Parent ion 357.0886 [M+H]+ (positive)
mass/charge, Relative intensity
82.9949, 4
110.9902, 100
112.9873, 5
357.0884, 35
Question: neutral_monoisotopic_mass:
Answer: 356.0806
Question: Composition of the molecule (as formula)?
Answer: C16H15F3N2O2S
Question: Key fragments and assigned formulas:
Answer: 110.9902 C5H3OS+; 82.9949 C4H3S+
Question: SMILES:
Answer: c1(N2CCOCC2)ccc(C(F)(F)F)cc1NC(=O)c1cccs1
Question: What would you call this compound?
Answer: N-[2-(morpholin-4-yl)-5-(trifluoromethyl)phenyl]thiophene-2-carboxamide
Question: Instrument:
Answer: Bruker timsTOF Pro 2
Question: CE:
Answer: 20/40/60 eV combined
Question: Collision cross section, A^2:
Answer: 176.7
